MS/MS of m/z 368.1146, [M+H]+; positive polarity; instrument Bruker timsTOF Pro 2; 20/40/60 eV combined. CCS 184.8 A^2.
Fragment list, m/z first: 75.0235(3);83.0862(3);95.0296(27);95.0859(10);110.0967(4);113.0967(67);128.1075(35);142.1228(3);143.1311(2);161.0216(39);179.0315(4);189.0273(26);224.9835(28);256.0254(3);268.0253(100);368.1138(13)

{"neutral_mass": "367.1065", "precursor_ion": "C15H21F3NO4S+", "formula": "C15H20F3NO4S", "smiles": "CN(CCC1CCOCC1)S(=O)(=O)c1cccc(OC(F)(F)F)c1", "name": "N-methyl-N-[2-(oxan-4-yl)ethyl]-3-(trifluoromethoxy)benzene-1-sulfonamide"}
